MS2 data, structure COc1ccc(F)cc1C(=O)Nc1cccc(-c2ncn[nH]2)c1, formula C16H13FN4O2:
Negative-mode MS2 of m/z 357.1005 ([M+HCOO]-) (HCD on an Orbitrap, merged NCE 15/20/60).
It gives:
peak_mz abundance annotation
311.0948 100 C16H12FN4O2-
185.0460 48 C9H5N4O-
95.0297 10 C6H4F-
158.0590 5
111.0245 4
142.0404 3 C8H4N3-
